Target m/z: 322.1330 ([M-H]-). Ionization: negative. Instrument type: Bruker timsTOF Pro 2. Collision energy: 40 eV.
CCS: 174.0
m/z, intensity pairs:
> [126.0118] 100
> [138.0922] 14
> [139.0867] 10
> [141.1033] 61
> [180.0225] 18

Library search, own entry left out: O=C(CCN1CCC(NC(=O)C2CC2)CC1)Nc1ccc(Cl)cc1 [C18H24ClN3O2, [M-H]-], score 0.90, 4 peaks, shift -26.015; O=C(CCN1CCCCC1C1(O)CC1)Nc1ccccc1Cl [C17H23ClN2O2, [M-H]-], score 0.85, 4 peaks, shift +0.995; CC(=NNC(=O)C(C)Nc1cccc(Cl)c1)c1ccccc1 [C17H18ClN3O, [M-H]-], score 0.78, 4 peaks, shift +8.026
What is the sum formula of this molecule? C16H22ClN3O2
Precursor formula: C16H21ClN3O2-
Interpreted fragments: 180.0225 C9H7ClNO-; 141.1033 C7H13N2O-; 139.0867 C7H11N2O-; 138.0922 C8H12NO-; 126.0118 C6H5ClN-
Which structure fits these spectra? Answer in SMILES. CNC(=O)C1CCN(CCC(=O)Nc2cccc(Cl)c2)CC1
